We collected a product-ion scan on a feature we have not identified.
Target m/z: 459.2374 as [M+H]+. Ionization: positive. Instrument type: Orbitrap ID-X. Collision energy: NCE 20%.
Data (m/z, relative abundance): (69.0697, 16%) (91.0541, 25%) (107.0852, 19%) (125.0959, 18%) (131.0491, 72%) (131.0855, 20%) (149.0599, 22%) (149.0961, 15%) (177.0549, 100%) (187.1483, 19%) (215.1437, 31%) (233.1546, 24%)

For [M+H]+ the neutral molecule weighs 459.2374 - 1.0073 = 458.2301.
5 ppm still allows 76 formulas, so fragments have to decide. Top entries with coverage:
C24H36F2O4S -0.2 ppm, 100%
C26H34O7 -0.7 ppm, 100%
C21H35ClN4O5 +1.1 ppm, 100%
C20H35N4O6P +1.5 ppm, 100%
C19H34N6O5S -2.2 ppm, 100%
Equal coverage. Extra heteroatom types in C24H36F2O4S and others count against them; C26H34O7 stands (-0.7 ppm, RDBE 10).
Diagnostic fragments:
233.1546 C15H21O2+, loss of C11H14O5
215.1437 C15H19O+, loss of C11H16O6
177.0549 C10H9O3+, loss of C16H26O4
131.0491 C9H7O+, loss of C17H28O6
91.0541 C7H7+, loss of C19H28O7
The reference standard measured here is fumagillin, C26H34O7, COC1C(OC(=O)C=CC=CC=CC=CC(=O)O)CCC2(CO2)C1C1(C)OC1CC=C(C)C.
The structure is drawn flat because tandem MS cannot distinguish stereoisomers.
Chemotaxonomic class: Fatty Acyls / Fatty acids and conjugates
Source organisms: Aspergillus fumigatus, Aspergillus terreus
